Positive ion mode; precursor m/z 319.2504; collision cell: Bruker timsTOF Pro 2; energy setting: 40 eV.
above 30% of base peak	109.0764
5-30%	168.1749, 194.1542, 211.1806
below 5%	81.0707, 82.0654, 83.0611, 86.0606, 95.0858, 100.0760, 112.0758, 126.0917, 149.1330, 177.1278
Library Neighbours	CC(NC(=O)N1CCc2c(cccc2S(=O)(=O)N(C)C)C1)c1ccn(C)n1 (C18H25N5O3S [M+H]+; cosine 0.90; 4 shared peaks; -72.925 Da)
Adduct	[M+H]+
Formula	C18H30N4O
Smiles	CC(NC(=O)N1CCCC2(CCCCC2)CC1)c1ccn(C)n1
Name	N-[1-(1-methyl-1H-pyrazol-3-yl)ethyl]-9-azaspiro[5.6]dodecane-9-carboxamide
